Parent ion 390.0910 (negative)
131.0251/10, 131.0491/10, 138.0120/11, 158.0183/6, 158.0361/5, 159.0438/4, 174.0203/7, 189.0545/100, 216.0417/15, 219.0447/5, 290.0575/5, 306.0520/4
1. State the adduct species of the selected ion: [M-H]-
2. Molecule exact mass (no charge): 391.0980
3. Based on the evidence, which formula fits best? C18H15F2N3O5
4. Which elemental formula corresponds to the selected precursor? C18H14F2N3O5-
5. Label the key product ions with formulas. 306.0520 C16H8N3O4-; 290.0575 C16H8N3O3-; 216.0417 C10H6N3O3-; 158.0361 C8H4N3O-; 131.0251 C7H3N2O-
6. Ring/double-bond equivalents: 12
7. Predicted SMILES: COC(=O)c1n[nH]c2ccc(NC(=O)c3ccc(OC(F)F)c(OC)c3)cc12
8. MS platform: Bruker timsTOF Pro 2
9. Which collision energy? 60 eV
10. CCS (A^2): 184.1
